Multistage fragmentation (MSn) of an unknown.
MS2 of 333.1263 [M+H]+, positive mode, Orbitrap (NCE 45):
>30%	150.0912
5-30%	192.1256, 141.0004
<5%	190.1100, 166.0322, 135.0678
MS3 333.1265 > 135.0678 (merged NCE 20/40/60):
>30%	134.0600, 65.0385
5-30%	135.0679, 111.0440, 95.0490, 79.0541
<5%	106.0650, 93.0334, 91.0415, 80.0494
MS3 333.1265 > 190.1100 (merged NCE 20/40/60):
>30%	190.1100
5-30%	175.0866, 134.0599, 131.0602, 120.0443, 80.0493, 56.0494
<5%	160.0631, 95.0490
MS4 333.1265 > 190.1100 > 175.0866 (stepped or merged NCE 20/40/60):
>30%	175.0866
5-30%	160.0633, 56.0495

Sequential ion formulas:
C17H21N2O3S+ -(C9H12NO2S)-> C8H9NO+
C17H21N2O3S+ -(C6H7O2S)-> C11H14N2O+ -(CH3)-> C10H11N2O+
Which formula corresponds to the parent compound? C17H20N2O3S. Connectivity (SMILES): COc1ccccc1N1CCN(Cc2ccsc2C(=O)O)CC1.
